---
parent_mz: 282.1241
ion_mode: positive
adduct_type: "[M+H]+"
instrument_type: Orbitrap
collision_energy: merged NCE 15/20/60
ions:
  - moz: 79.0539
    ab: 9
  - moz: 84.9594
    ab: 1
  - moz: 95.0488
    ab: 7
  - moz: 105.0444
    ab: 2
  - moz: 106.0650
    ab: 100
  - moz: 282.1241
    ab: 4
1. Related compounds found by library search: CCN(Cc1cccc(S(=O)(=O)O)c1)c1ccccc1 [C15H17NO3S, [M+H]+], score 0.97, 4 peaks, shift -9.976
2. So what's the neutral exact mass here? 281.1164
3. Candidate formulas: C8H17ClFN7O (+0.4 ppm), C16H15N3O2 (+1.4 ppm), C8H16F5N3O2 (+2.0 ppm), C8H19N5O4S (+3.7 ppm); 12 CHNOPSFCl formulas within 5 ppm
4. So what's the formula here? C16H15N3O2
5. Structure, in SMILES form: c1cccc2c1NC(=O)CN2C(=O)CNc1ccccc1
